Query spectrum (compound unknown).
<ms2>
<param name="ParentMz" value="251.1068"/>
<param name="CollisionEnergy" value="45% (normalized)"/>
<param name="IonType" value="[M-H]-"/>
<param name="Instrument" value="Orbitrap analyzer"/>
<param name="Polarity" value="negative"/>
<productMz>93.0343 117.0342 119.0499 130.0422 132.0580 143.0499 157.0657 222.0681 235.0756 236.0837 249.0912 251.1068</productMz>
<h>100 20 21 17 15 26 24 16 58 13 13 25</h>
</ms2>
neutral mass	252.1150
precursor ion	C17H15O2-
fragments	157.0657 C11H9O-, 119.0499 C8H7O-, 93.0343 C6H5O-
formula	C17H16O2
rdbe	10
class	Lignans, neolignans and related compounds
groups	phenol, benzene ring
smiles	c1cc(C(C=C)C=Cc2ccc(O)cc2)ccc1O
name	(-)-nyasol
main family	Asparagaceae
